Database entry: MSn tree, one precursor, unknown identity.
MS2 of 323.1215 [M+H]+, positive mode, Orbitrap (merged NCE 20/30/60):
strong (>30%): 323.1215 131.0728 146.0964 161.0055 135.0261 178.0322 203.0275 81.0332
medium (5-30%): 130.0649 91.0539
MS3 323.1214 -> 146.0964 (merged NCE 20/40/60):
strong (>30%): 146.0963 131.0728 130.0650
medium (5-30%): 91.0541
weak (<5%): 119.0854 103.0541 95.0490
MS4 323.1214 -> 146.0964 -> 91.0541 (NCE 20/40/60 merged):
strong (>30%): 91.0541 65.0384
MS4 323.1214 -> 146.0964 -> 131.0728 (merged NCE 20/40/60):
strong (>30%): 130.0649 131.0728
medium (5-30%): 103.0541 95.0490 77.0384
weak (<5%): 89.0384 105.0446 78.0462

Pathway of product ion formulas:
C19H19N2OS+ -(C9H7NOS)-> C10H12N+ -(C3H5N)-> C7H7+
C19H19N2OS+ -(C9H7NOS)-> C10H12N+ -(CH3)-> C9H9N+
1. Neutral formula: C19H18N2OS
2. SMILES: Cc1cc(C)c(C=NNC(=O)c2csc3ccccc23)c(C)c1
3. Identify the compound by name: N'-(mesitylmethylene)-1-benzothiophene-3-carbohydrazide
